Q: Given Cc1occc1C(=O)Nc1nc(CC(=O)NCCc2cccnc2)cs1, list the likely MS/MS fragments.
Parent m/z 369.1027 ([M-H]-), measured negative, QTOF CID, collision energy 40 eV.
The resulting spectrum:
peak 113.019 / 52
peak 141.002 / 20
peak 149.036 / 100
peak 187.051 / 6
peak 221.039 / 84
CCS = 184.3
